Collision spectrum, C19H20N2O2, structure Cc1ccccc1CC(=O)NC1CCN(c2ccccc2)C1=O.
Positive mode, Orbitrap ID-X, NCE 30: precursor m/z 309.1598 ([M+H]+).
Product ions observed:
**BIG PEAKS [30-100%]** 106.0647 / 177.1019
**MID-SIZE PEAKS [5-30%]** 105.0695 / 160.0753
**SMALL PEAKS [0-5%]** 44.0493 / 291.1494
